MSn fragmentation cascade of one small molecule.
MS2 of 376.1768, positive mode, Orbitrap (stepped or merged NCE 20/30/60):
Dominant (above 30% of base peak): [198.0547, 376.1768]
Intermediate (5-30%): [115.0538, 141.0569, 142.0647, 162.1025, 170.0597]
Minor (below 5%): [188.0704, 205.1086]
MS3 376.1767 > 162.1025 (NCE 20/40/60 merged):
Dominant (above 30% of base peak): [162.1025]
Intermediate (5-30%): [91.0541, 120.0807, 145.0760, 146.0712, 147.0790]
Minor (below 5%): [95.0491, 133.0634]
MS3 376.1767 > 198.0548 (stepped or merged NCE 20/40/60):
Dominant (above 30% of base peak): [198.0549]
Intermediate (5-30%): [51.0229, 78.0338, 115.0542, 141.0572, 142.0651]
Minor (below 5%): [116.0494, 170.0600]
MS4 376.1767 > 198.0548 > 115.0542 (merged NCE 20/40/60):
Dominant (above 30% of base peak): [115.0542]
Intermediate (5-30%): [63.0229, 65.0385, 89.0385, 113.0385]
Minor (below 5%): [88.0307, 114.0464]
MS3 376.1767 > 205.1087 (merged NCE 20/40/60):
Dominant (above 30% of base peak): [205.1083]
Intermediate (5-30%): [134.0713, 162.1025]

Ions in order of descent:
C21H22N5O2+ -(C12H10N2O2)-> C9H12N3+
C21H22N5O2+ -(C9H14N4)-> C12H8NO2+
C21H22N5O2+ -(C11H9NO)-> C10H13N4O+
Selected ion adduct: [M+H]+. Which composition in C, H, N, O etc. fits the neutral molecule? C21H21N5O2. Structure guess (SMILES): Nc1nccc(C2CCCN(C(=O)c3ccc(Oc4cccnc4)cc3)C2)n1.
